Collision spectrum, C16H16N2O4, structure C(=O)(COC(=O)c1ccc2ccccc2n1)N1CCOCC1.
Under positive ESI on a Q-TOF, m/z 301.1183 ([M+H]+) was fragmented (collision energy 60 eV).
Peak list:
75.023=25
77.039=64
100.076=76
101.039=173
128.050=999
Collision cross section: 166.5
